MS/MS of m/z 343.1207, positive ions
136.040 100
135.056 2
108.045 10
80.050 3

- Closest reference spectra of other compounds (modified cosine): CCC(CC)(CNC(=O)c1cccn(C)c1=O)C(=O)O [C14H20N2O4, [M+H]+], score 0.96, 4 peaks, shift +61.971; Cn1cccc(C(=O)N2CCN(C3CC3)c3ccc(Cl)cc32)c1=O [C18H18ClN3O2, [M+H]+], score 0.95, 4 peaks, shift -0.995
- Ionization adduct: [M+H]+
- So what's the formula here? C17H15FN4O3
- What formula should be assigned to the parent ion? C17H16FN4O3+
- Structural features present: amide, benzene ring, pyridine, aryl fluoride
- Compound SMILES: Cc1ccc(C(=O)NC(C)c2nc(-c3cccc(F)c3)no2)c(=O)[nH]1
- Name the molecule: N-{1-[3-(3-fluorophenyl)-1,2,4-oxadiazol-5-yl]ethyl}-6-methyl-2-oxo-1,2-dihydropyridine-3-carboxamide
- Instrument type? Bruker timsTOF Pro 2
- Energy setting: 40 eV
- CCS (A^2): 180.8
